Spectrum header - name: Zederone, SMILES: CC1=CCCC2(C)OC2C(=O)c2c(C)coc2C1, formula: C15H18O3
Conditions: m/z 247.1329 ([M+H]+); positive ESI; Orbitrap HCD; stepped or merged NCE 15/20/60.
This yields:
[65.0384,44]
[107.0854,15]
[121.0282,24]
[123.0439,37]
[139.0389,100]
[201.1275,14]
[229.1226,37]
[247.1329,25]
